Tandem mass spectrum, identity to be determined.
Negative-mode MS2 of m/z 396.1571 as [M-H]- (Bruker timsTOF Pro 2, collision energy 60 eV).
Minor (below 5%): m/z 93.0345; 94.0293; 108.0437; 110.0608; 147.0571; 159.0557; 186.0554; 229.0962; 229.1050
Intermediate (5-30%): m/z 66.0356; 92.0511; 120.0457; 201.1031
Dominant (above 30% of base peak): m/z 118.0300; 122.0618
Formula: C21H23N3O5
Smiles: C1CN(C(=O)c2ccc(NC(=O)c3noc4c3CCCC4)cc2)CCC1C(=O)O
